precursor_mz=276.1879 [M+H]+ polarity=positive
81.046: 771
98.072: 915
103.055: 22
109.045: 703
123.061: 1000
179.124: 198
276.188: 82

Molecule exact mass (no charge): 275.1798
Formulas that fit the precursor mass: C16H22FN3 (+3.1 ppm), C8H21N9O2 (-4.4 ppm), C6H20F3N9 (+4.5 ppm), C13H26FN3S (-9.2 ppm), C11H25N5OS (+9.6 ppm); 7 CHNOPSFCl formulas within 10 ppm
Which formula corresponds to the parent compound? C16H22FN3
Which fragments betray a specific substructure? 109.045 = fluorobenzyl
Structure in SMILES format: CC(C)(C)CC(NCc1ncc[nH]1)c1ccc(F)cc1
Common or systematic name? [1-(4-fluorophenyl)-3,3-dimethylbutyl][(1H-imidazol-2-yl)methyl]amine
Which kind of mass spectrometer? Bruker timsTOF Pro 2
Which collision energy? 20 eV
CCS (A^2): 168.4
